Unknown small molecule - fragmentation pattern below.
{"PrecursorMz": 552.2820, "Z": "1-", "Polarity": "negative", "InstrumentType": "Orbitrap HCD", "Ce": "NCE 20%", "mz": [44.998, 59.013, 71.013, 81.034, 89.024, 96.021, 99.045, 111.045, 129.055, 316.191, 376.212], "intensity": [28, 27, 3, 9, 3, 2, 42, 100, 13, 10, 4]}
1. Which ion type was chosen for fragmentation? [M+HCOO]-
2. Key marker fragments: 59.013 = acetate or sugar cross-ring ion
3. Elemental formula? C27H41NO8
4. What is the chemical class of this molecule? Fatty Acyls
5. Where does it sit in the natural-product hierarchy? Fatty acids > Fatty amides > N-acyl amines
6. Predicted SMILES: CC(=O)OC(C)C=CC(=O)NC1CC(C)C(CC=C(C)C=CC2OC(C)(O)CC3(CO3)C2O)OC1C
7. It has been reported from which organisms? Burkholderia thailandensis
